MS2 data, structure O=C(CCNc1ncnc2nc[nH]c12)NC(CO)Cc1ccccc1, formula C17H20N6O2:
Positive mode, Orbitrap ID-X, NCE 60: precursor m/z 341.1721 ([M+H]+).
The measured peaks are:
**dominant, > 30 %** 91.0540 [C7H7+],117.0698 [C9H9+],136.0618 [C5H6N5+],148.0618 [C6H6N5+]
**intermediate, 5–30 %** 55.0177 [C3H3O+],72.0441 [C3H6NO+],134.0964 [C9H12N+],190.0727 [C8H8N5O+]
**minor, ≤ 5 %** 115.0542 [C9H7+],119.0352 [C5H3N4+],137.0458,152.1071 [C9H14NO+],188.1074 [C12H14NO+]
